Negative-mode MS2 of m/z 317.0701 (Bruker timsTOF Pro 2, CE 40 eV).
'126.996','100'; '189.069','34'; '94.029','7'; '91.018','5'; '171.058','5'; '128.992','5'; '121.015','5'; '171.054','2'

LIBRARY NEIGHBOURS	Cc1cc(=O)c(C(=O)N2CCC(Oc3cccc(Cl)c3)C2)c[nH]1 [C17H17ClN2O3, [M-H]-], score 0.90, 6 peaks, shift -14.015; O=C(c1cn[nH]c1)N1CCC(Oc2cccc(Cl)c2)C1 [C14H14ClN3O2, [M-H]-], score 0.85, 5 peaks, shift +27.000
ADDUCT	[M-H]-
CANDIDATE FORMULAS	C16H15ClN2O3 (+0.8 ppm), C14H14N4O3S (-4.0 ppm), C13H22Cl2F2S (-4.3 ppm), C7H20ClN6O2PS (-6.5 ppm); 76 CHNOPSFCl formulas within 10 ppm
FORMULA	C16H15ClN2O3
GROUPS	amide, benzene ring, pyridine, pyrrolidine, aryl chloride
SMILES	O=C(c1ccncc1O)N1CCC(Oc2cccc(Cl)c2)C1
